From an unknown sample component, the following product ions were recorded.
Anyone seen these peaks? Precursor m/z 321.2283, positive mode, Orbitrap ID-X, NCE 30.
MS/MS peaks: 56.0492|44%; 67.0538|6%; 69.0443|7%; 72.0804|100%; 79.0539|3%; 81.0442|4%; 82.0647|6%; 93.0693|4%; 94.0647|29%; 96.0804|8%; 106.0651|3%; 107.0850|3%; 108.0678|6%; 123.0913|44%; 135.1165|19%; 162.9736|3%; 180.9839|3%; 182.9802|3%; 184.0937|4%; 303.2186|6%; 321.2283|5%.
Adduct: [M+H]+
Neutral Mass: 320.2212
Precursor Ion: C17H29N4O2+
Fragments: 303.2186 C17H27N4O+; 135.1165 C10H15+; 96.0804 C6H10N+; 94.0647 C6H8N+; 82.0647 C5H8N+; 72.0804 C4H10N+; 67.0538 C5H7+; 56.0492 C3H6N+
Neutral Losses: H2O (water) to 303.2186
Formula: C17H28N4O2
Rdbe: 6
Groups: amide, alcohol
Smiles: CC(O)c1cn(C2CN(C(=O)CCCC3CCCCC3)C2)nn1
